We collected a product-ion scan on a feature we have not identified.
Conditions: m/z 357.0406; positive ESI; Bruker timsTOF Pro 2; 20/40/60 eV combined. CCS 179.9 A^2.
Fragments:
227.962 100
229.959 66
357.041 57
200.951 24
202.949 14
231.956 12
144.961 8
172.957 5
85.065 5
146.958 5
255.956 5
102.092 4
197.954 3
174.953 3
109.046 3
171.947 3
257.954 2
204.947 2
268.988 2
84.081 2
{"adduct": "[M+H]+", "formula": "C15H14Cl2N2O4", "smiles": "O=C(CN1C(=O)c2cc(Cl)c(Cl)cc2C1=O)NCC1CCOC1"}
